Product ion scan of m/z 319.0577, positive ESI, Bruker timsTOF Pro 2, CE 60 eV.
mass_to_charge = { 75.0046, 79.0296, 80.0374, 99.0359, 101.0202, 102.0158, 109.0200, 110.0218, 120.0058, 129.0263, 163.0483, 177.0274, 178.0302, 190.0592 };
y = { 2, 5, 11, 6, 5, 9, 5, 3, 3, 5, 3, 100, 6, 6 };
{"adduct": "[M+H]+", "formula": "C12H10ClF3N4O", "fragments": "190.0592 C7H7F3N3+; 177.0274 C6H4F3N2O+; 80.0374 C4H4N2+", "smiles": "CN(C(=O)c1cc(C(F)(F)F)n(C)n1)c1ccc(Cl)cn1"}
